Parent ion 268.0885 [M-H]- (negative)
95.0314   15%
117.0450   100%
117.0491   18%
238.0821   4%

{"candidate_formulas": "C18H11N3 (+1.8 ppm), C15H12FN3O (-2.5 ppm), C7H14ClF2N7 (-3.5 ppm); 21 CHNOPSFCl formulas within 10 ppm", "formula": "C15H12FN3O", "smiles": "CN(C(=O)c1cccc2cn[nH]c12)c1ccc(F)cc1", "instrument": "Bruker timsTOF Pro 2", "collision_energy": "stepped 20/40/60 eV", "ccs": "159.1"}
